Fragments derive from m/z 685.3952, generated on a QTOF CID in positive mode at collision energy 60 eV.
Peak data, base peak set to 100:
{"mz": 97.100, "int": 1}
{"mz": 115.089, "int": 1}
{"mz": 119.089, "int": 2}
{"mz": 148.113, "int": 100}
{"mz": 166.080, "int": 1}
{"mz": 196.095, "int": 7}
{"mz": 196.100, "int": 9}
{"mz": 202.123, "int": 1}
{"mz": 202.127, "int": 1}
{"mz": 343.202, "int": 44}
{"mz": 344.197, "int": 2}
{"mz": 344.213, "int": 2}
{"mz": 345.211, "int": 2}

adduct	[2M+H]+
formula	C20H26N2O3
smiles	Cc1cc(C)c(N2CC(C(=O)N3CC4(CCOC4)C3)CC2=O)c(C)c1
name	4-{6-oxa-2-azaspiro[3.4]octane-2-carbonyl}-1-(2,4,6-trimethylphenyl)pyrrolidin-2-one
